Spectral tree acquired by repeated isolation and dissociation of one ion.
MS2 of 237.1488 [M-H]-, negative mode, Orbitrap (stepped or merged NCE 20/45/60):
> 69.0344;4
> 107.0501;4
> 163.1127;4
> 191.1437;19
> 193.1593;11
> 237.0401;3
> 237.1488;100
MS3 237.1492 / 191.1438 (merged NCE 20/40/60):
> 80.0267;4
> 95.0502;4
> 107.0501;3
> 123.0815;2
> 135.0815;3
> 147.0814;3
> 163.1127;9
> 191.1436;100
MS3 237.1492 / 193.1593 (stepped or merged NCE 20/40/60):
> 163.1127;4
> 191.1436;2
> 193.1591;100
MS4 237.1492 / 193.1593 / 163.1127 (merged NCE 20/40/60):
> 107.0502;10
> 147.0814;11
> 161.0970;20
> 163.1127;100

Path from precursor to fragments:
C14H21O3-, minus CH2O2 gives C13H19O-
C14H21O3-, minus CO2 gives C13H21O-, minus C2H6 gives C11H15O-
formula: C14H22O3
smiles: CC1(C)CCCC2(C)C=C(C(=O)O)C(O)CC12
